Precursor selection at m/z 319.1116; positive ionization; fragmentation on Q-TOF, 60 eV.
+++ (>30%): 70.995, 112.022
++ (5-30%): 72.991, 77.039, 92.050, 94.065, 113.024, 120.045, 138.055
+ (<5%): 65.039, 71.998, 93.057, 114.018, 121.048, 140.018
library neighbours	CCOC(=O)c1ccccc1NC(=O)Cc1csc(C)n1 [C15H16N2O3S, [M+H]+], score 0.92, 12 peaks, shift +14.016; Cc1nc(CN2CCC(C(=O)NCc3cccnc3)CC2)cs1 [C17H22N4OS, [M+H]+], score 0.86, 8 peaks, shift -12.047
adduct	[M+H]+
formula	C16H18N2O3S
fragments	120.045 C7H6NO+, 112.022 C5H6NS+, 92.050 C6H6N+
groups	ester, amide, benzene ring, thiazole
smiles	Cc1nc(CC(=O)Nc2ccc(C(=O)OC(C)C)cc2)cs1
name	propan-2-yl 4-[2-(2-methyl-1,3-thiazol-4-yl)acetamido]benzoate
